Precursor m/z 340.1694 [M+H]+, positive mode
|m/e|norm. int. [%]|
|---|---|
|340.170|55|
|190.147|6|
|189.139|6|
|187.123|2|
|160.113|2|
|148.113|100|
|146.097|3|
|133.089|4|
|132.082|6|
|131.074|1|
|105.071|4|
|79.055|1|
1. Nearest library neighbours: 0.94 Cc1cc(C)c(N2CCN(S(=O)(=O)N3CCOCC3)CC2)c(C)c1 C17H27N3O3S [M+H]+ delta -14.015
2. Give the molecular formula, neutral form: C16H25N3O3S
3. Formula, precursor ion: C16H26N3O3S+
4. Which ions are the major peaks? 190.147 C12H18N2+; 189.139 C12H17N2+; 148.113 C10H14N+; 133.089 C9H11N+; 132.082 C9H10N+
5. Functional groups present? aniline nitrogen, sulfonamide, benzene ring, piperazine, morpholine
6. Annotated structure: Cc1cccc(C)c1N1CCN(S(=O)(=O)N2CCOCC2)CC1
7. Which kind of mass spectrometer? Bruker timsTOF Pro 2
8. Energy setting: 20/40/60 eV combined
9. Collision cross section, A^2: 175.8
